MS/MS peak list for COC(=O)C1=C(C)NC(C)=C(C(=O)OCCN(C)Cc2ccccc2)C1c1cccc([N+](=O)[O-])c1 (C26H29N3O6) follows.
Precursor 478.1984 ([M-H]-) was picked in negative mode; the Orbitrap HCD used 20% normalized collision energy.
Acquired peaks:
45.993 0.31; 61.988 0.51; 92.026 0.29; 122.024 0.87; 208.061 0.06; 224.071 0.11; 268.061 0.14; 295.071 0.12; 313.082 0.38; 355.165 0.50; 446.170 0.07; 478.197 1.00
